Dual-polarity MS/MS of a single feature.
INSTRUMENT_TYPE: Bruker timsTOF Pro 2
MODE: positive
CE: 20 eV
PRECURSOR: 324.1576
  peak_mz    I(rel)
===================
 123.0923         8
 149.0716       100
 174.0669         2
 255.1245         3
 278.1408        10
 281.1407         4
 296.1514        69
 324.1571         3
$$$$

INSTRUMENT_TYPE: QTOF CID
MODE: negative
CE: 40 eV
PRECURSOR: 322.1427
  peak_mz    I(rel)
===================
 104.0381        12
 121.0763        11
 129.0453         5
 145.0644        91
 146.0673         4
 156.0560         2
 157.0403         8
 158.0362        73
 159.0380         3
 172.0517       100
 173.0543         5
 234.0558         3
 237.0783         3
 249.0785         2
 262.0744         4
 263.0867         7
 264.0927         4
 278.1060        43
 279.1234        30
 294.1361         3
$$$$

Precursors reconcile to 323.1503 from 324.1576 as [M+H]+; 323.1500 from 322.1427 as [M-H]-.
Composition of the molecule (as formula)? C16H17N7O. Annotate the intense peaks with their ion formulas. from the [M-H]- precursor, 262.0744 C14H8N5O-; 129.0453 C8H5N2-; 121.0763 C7H9N2-; 104.0381 C6H4N2-. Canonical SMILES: Cc1nnnn1-c1cccc(NC(=O)c2ccc(N(C)C)nc2)c1.
